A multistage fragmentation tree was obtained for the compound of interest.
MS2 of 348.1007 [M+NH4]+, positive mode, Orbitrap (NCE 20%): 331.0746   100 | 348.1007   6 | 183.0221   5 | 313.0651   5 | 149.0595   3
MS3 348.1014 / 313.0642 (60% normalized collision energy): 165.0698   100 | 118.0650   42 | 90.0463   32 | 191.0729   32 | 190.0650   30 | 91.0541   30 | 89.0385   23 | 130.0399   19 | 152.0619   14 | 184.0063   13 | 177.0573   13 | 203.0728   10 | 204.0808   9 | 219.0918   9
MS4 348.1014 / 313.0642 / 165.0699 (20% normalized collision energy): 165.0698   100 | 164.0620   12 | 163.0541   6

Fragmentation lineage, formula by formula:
C16H18N3O4S+, minus H5NO gives C16H13N2O3S+
Q: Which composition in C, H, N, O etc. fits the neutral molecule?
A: C16H14N2O4S
Q: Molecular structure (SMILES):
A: N#Cc1ccccc1S(=O)(=O)NCCc1cccc(C(=O)O)c1
